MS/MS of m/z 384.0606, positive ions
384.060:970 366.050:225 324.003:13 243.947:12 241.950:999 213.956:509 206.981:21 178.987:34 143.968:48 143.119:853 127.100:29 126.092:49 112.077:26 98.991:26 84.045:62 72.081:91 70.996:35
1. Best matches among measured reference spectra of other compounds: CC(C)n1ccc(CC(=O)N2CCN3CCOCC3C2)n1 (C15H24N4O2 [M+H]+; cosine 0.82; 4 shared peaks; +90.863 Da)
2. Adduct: [M+H]+
3. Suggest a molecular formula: C16H18ClN3O2S2
4. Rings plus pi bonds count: 9
5. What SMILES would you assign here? CC(C)N1CCC(NC(=O)Cc2csc(-c3ccc(Cl)s3)n2)C1=O
6. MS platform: Bruker timsTOF Pro 2
7. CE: 20/40/60 eV combined
8. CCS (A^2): 184.0
